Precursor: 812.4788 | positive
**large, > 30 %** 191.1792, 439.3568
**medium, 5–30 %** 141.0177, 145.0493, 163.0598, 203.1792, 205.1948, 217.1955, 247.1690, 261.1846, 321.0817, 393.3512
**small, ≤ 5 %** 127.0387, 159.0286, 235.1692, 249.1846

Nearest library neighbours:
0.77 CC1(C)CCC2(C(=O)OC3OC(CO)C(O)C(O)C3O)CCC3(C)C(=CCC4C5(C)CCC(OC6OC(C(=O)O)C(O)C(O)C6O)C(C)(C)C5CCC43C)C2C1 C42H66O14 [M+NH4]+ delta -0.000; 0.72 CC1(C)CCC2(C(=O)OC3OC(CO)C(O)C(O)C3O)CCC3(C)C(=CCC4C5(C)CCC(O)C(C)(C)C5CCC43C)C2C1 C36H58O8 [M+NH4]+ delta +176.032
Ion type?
[M+NH4]+
Composition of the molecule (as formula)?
C42H66O14
Assigned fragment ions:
439.3568 C30H47O2+; 247.1690 C16H23O2+; 205.1948 C15H25+; 191.1792 C14H23+; 145.0493 C6H9O4+
Chemotaxonomic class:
Prenol lipids
Connectivity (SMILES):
CC1(C)CCC2(C(=O)O)CCC3(C)C(=CCC4C5(C)CCC(OC6OC(C(=O)O)C(O)C(O)C6OC6OC(CO)C(O)C(O)C6O)C(C)(C)C5CCC43C)C2C1
Record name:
Zingibroside R1
Source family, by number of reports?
Araliaceae
MS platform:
Orbitrap ID-X
Collision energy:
NCE 20
